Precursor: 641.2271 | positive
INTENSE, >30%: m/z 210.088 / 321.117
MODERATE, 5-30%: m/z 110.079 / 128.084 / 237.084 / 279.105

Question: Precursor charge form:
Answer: [2M+H]+
Question: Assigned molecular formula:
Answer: C12H15F3N4O3
Question: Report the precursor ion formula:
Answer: C24H31F6N8O6+
Question: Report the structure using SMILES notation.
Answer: Cc1nc(CN(C)C(=O)C2CC(=O)N(CC(F)(F)F)C2)no1
Question: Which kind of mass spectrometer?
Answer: Bruker timsTOF Pro 2
Question: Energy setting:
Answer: stepped 20/40/60 eV
Question: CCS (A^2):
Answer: 231.1
